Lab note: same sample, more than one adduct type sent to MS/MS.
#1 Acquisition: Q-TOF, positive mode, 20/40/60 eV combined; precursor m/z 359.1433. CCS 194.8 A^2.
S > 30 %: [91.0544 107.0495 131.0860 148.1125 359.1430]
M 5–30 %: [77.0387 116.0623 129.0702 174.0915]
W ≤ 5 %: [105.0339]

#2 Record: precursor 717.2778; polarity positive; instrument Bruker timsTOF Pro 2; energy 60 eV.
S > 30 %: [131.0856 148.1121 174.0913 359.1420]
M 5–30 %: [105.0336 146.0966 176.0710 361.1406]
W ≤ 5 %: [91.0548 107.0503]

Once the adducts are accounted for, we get 358.1360 from 359.1433 as [M+H]+; 358.1353 from 717.2778 as [2M+H]+.
Formula	C19H22N2O3S
Fragments	from the [M+H]+ precursor, 174.0915 C11H12NO+; 148.1125 C10H14N+; 131.0860 C10H11+; 116.0623 C9H8+; 91.0544 C7H7+
Smiles	CS(=O)(=O)c1ccc(CNC(=O)N2CCC(c3ccccc3)C2)cc1
